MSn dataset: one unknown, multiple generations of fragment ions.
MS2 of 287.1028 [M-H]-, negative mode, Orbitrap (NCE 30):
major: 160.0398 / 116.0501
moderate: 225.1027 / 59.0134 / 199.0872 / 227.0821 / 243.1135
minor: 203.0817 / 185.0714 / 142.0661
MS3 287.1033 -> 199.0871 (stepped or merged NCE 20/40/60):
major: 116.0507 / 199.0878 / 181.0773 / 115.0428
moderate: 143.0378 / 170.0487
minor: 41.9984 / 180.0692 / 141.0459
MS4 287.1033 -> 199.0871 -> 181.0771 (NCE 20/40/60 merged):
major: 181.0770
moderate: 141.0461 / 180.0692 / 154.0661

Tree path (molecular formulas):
C15H15N2O4- -(C3H4O3)-> C12H11N2O- -(H2O)-> C12H9N2-
Formula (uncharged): C15H16N2O4. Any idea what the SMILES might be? O=C(O)CC1CN(C(=O)c2cc3ccccc3[nH]2)CCO1.
